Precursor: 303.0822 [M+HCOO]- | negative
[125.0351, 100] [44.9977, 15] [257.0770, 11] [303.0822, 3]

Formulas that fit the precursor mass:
C13H19ClOS (-2.0 ppm), C6H16ClFN6S (+4.0 ppm), C10H14N2O6 (-4.6 ppm), C6H10F4N6O (-4.7 ppm); 13 CHNOPSFCl formulas within 5 ppm
Give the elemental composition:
C10H14N2O6
Label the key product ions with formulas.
257.0770 C10H13N2O6-; 125.0351 C5H5N2O2-
Deduced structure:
Cn1c(=O)ccn(C2OC(CO)C(O)C2O)c1=O
Compound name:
3-Methyluridine
MS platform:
Orbitrap ID-X
CE:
NCE 15
